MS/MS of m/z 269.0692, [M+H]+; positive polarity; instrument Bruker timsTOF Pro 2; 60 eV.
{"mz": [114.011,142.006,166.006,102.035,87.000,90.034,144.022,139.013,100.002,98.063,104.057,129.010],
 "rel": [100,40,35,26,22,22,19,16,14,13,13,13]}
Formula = C12H13ClN2O3
Fragments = 166.006 C8H5ClNO+; 142.006 C6H5ClNO+; 114.011 C5H5ClN+
Smiles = O=C1CCC(C(=O)Nc2cc(Cl)ccc2O)CN1
Name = N-(5-chloro-2-hydroxyphenyl)-6-oxopiperidine-3-carboxamide
